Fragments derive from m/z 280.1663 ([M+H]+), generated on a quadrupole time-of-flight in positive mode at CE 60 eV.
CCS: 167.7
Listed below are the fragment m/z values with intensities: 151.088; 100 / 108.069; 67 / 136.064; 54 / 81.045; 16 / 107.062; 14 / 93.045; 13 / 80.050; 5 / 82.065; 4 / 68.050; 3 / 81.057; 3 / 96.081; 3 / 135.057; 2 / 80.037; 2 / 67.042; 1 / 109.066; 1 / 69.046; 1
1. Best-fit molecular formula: C14H21N3O3
2. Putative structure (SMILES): CC(C)c1cc(C(=O)N2CCC(C(=O)O)CC2)nn1C
